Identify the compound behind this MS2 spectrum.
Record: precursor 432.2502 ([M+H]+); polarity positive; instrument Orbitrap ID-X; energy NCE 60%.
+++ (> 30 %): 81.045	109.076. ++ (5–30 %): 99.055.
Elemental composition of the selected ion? C24H30N7O+. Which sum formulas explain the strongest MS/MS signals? 109.076 C6H9N2+, 81.045 C4H5N2+. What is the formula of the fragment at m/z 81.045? C4H5N2+. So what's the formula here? C24H29N7O. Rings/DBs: 14. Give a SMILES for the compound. CCN(CC)c1ccc(-c2nc3cc(C(=O)NC)ccc3n2Cc2ccn(CC)n2)cn1. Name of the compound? CBP/p300-IN-3.
